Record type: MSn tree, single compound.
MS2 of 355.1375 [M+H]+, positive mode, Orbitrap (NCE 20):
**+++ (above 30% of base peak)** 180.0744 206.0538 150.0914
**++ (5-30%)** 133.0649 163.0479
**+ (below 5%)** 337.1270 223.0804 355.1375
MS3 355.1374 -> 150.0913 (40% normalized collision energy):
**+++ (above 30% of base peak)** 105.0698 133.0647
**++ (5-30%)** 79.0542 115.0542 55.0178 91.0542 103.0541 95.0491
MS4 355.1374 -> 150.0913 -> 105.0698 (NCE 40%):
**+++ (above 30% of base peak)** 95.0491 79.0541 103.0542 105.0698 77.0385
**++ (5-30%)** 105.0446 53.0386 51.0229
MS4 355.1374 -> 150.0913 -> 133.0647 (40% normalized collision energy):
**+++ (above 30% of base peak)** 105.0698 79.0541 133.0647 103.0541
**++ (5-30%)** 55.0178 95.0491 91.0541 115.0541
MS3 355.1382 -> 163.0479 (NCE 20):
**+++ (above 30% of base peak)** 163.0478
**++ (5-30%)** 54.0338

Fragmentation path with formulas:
C16H18F3N4O2+ -(C7H6F3N3O)-> C9H12NO+ -(CH3NO)-> C8H9+
C16H18F3N4O2+ -(C7H6F3N3O)-> C9H12NO+ -(H3N)-> C9H9O+
C16H18F3N4O2+ -(C10H12N2O2)-> C6H6F3N2+
Formula: C16H17F3N4O2
Smiles: O=C(NCc1nccn1CC(F)(F)F)NC1c2ccccc2CC1O
